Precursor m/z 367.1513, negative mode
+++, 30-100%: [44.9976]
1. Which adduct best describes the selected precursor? [M+HCOO]-
2. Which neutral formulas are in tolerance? C12H18F4N6 (+0.6 ppm), C16H22N2O5 (+0.7 ppm), C14H24F2N2O2S (+1.4 ppm), C9H22N8O3S (-1.4 ppm), C17H26N2S2 (-2.0 ppm); 20 CHNOPSFCl formulas within 5 ppm
3. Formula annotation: C16H22N2O5
4. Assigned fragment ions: 44.9976 CHO2-
5. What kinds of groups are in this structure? alcohol, urea, benzene ring
6. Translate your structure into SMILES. c1(C(C)(O)CNC(=O)NC2CCOCC2)ccc2c(c1)OCO2
7. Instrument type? Orbitrap ID-X
8. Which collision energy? 60% (normalized)
